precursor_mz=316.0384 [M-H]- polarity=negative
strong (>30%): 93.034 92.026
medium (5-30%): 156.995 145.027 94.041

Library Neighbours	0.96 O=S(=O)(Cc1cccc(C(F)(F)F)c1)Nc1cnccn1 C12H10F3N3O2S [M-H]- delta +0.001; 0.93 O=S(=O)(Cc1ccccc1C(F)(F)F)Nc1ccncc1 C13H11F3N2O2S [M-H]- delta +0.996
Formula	C12H10F3N3O2S
Smiles	O=S(=O)(Cc1ccccc1C(F)(F)F)Nc1cnccn1
Instrument	Bruker timsTOF Pro 2
Collision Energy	40 eV
Ccs	161.2
